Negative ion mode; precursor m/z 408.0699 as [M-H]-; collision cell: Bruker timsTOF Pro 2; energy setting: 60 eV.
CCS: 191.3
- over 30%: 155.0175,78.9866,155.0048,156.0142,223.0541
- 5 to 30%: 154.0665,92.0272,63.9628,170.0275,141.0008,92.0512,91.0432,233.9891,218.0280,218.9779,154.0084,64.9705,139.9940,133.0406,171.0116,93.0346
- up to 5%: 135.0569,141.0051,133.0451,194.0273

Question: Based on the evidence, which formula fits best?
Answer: C17H19N3O5S2
Question: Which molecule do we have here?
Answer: 3-methanesulfonyl-N-[1-(pyridine-2-carbonyl)pyrrolidin-3-yl]benzene-1-sulfonamide
Question: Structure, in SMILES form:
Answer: CS(=O)(=O)c1cccc(S(=O)(=O)NC2CCN(C(=O)c3ccccn3)C2)c1
